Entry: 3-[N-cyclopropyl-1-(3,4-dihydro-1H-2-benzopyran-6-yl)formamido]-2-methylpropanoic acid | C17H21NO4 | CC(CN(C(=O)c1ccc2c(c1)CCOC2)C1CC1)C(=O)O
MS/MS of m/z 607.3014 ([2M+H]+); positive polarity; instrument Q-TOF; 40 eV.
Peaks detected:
strong (>30%): 161.0595 126.0934
medium (5-30%): 304.1552 286.1394 84.0440 70.0663
CCS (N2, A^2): 239.1
